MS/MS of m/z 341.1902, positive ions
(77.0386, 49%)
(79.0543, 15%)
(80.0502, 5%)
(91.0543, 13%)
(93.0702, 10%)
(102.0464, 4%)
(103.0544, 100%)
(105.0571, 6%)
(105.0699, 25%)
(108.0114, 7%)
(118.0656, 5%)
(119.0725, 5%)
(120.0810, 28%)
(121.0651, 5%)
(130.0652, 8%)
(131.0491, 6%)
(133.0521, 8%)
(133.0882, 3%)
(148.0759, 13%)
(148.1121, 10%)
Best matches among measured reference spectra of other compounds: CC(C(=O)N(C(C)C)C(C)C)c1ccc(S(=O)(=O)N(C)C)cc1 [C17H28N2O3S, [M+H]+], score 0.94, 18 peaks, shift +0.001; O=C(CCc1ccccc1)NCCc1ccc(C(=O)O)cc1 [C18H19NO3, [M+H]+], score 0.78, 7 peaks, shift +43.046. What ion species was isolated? [M+H]+. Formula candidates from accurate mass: C12H23F3N6O2 (-1.6 ppm), C17H28N2O3S (+2.5 ppm), C22H25FO2 (-2.7 ppm); 40 CHNOPSFCl formulas within 10 ppm. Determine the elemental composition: C17H28N2O3S. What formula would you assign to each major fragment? 148.1121 C10H14N+, 148.0759 C9H10NO+, 120.0810 C8H10N+, 105.0699 C8H9+, 103.0544 C8H7+, 91.0543 C7H7+, 79.0543 C6H7+, 77.0386 C6H5+. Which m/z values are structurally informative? 91.0543 = benzyl/tropylium, 77.0386 = phenyl. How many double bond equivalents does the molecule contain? 5. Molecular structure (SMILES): CC(C(=O)NC(C)C(C)(C)C)c1ccc(S(=O)(=O)N(C)C)cc1. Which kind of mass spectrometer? Bruker timsTOF Pro 2. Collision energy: 60 eV. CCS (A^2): 187.5.
